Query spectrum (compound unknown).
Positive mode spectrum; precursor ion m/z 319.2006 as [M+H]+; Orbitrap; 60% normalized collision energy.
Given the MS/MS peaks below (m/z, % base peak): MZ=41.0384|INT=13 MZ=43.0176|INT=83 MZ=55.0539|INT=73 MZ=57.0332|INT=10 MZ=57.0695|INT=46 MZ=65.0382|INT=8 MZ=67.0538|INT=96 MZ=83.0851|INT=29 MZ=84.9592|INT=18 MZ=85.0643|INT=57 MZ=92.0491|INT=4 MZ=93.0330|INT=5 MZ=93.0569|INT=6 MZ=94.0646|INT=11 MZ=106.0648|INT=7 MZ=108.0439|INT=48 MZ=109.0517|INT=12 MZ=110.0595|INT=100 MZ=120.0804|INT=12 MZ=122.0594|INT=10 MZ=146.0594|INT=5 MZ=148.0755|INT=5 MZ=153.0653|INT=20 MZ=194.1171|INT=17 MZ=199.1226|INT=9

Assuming [M+H]+, what neutral mass results? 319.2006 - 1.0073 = 318.1933 Da.
The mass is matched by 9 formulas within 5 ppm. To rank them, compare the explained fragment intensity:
C18H26N2O3 -3.2 ppm, 97%
C12H27N6O2P 0.0 ppm, 96%
C11H23FN8O2 +1.6 ppm, 96%
C16H25F3N2O +4.5 ppm, 90%
Tied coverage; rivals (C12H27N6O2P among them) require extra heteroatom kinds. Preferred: C18H26N2O3, -3.2 ppm, RDBE 7.
Main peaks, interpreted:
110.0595 C6H8NO+, loss of C12H19NO2
108.0439 C6H6NO+, loss of C12H21NO2
85.0643 C5H9O+, loss of C13H18N2O2
67.0538 C5H7+, loss of C13H20N2O3
57.0695 C4H9+, loss of C14H18N2O3; butyl cation
55.0539 C4H7+, loss of C14H20N2O3
43.0176 C2H3O+, loss of C16H24N2O2
The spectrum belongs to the C18H26N2O3 compound O=C(Nc1ccc(OCC2CCCO2)cc1)NC1CCCCC1.
